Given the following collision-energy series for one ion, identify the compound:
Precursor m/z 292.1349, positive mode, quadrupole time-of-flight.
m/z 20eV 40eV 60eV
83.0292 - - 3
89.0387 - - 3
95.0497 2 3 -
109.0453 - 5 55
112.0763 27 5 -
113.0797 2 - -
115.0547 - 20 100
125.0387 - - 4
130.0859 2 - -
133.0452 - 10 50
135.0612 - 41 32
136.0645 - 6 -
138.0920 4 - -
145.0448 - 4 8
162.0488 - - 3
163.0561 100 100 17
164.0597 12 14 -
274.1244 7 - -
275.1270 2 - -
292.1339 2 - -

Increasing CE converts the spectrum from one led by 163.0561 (C10H8FO+) to one led by 115.0547 (C9H7+).
{"adduct": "[M+H]+", "formula": "C16H18FNO3", "name": "N-[1-(5-fluoro-1-benzofuran-2-yl)ethyl]-3-hydroxy-3-methylcyclobutane-1-carboxamide", "smiles": "CC(NC(=O)C1CC(C)(O)C1)c1cc2cc(F)ccc2o1"}
